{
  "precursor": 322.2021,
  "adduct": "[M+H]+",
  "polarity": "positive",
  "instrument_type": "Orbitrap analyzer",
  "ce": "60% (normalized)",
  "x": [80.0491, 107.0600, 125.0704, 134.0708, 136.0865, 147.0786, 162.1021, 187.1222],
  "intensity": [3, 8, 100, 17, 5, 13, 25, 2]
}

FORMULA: C19H23N5
FRAGMENTS: 162.1021 C9H12N3+; 147.0786 C8H9N3+; 134.0708 C7H8N3+
GROUPS: benzene ring, imidazole, pyrimidine
SMILES: CCc1cnc(N2CC(n3c(C(C)C)nc4ccccc43)C2)nc1
